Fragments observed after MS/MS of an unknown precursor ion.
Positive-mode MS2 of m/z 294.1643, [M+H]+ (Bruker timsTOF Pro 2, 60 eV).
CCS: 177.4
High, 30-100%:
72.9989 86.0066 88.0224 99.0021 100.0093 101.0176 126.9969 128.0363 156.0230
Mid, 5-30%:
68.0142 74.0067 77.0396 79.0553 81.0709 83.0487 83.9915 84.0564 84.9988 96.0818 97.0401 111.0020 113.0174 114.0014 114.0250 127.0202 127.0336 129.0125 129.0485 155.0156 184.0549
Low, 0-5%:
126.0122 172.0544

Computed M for [M+H]+: 294.1643 - 1.0073 = 293.1570
Within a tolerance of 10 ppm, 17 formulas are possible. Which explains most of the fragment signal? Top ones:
C12H24FN3O2S -1.0 ppm, 73%
C15H23N3OS +2.9 ppm, 100%
C8H20FN9S +8.1 ppm, 85%
Under C15H23N3OS, m/z 126.9969 reads as C4H3N2OS+; under C8H20FN9S it has no valid formula.
Consensus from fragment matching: C15H23N3OS (+2.9 ppm error, RDBE 6).
Candidate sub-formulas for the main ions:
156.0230 C5H6N3OS+, loss of C10H18
126.9969 C4H3N2OS+, loss of C11H21N
101.0176 C3H5N2S+, loss of C12H19NO
100.0093 C3H4N2S+, loss of C12H20NO
99.0021 C3H3N2S+, loss of C12H21NO
Explained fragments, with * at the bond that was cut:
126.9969 *Nc1ncc(C(*)=O)s1
101.0176 *Nc1ncc(*)s1
100.0093 *Nc1ncc(*)s1
99.0021 *Nc1ncc(*)s1
The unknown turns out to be N-ethyl-5-[1-(propan-2-yl)-2-azaspiro[3.3]heptane-2-carbonyl]-1,3-thiazol-2-amine; its formula is C15H23N3OS and its SMILES is CCNc1ncc(C(=O)N2CC3(CCC3)C2C(C)C)s1.
